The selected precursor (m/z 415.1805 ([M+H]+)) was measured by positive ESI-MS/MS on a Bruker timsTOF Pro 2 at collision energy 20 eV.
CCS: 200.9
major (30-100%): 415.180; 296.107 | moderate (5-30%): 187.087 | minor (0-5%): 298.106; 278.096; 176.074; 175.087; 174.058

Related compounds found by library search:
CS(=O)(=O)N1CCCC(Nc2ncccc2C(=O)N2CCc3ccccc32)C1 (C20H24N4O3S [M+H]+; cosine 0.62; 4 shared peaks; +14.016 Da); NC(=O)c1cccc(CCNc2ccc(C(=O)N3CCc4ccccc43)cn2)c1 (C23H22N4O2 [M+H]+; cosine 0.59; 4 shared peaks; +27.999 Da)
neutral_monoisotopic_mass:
414.1726
Candidate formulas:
C23H27ClF4 (-1.3 ppm), C21H26N4O3S (+1.6 ppm), C18H33ClF2N2S2 (-2.3 ppm), C26H26N2OS (-8.1 ppm), C16H31ClN2O8 (-8.9 ppm); 137 CHNOPSFCl formulas within 10 ppm
MolecularFormula:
C21H26N4O3S
Write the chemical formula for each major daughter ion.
187.087 C11H11N2O+
Tentative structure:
CCS(=O)(=O)N1CCC(Nc2ncccc2C(=O)N2CCc3ccccc32)CC1
